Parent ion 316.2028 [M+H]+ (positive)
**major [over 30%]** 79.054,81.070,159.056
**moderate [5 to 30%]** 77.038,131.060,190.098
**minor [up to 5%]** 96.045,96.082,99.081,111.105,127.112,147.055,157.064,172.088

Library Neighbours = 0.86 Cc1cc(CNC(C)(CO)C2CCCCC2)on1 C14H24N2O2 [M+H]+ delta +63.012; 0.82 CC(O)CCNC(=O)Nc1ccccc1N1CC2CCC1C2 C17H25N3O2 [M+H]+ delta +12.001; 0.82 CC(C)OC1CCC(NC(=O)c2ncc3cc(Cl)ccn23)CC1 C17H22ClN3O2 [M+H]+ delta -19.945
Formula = C18H25N3O2
Fragments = 159.056 C9H7N2O+; 81.070 C6H9+; 79.054 C6H7+
Smiles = CCOC1CC(N(C)Cc2cc(=O)n3ccccc3n2)C1(C)C
Instrument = Bruker timsTOF Pro 2
Collision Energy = 40 eV
Ccs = 178.2
